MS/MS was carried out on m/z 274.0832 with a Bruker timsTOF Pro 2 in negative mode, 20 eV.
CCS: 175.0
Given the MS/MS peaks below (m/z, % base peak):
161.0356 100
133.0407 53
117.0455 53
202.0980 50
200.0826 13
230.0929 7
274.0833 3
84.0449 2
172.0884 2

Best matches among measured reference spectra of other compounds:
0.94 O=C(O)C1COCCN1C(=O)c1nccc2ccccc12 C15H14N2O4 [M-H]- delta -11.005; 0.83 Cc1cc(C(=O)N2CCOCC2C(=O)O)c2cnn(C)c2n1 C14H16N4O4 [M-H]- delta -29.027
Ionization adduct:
[M-H]-
Candidate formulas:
C13H13N3O4 (-0.5 ppm), C14H14FN3S (+4.5 ppm), C7H18ClN3O6 (+7.5 ppm), C7H15F2N3O6 (-8.8 ppm); 27 CHNOPSFCl formulas within 10 ppm
Based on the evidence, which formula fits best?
C13H13N3O4
Proposed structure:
Cc1nc(C(=O)N2CCOCC2C(=O)O)ccc1C#N
What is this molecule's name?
4-(5-cyano-6-methylpyridine-2-carbonyl)morpholine-3-carboxylic acid
